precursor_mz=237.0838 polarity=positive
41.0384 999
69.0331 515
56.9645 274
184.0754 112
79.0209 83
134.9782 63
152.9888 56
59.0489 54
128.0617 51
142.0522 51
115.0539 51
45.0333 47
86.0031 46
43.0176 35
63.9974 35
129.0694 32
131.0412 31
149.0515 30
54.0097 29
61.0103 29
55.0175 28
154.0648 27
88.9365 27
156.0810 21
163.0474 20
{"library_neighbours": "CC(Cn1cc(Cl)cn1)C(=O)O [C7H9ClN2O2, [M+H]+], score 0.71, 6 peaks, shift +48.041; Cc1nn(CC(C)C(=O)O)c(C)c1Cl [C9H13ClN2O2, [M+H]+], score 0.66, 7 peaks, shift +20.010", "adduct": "[M+H]+", "candidate_formulas": "C7H16N4OS2 (-0.1 ppm), C12H10F2N2O (+1.7 ppm), C7H8N8O2 (-2.1 ppm), C9H11F3N2O2 (-3.1 ppm); 5 CHNOPSFCl formulas within 5 ppm", "formula": "C9H11F3N2O2", "fragments": "184.0754 C9H11FNO2+, 131.0412 C5H5F2N2+, 69.0331 C4H5O+, 59.0489 C3H7O+, 45.0333 C2H5O+, 43.0176 C2H3O+, 41.0384 C3H5+", "groups": "carboxylic acid, pyrazole, trifluoromethyl", "smiles": "Cc1cc(C(F)(F)F)nn1CC(C)C(=O)O", "instrument": "Orbitrap ID-X", "collision_energy": "NCE 60"}
